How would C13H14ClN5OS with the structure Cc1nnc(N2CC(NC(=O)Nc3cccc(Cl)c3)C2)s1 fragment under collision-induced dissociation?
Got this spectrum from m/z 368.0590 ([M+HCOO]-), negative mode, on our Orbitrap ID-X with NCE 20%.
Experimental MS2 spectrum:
strong (>30%): 126.011 322.052
medium (5-30%): 41.998 183.034
weak (<5%): 61.988
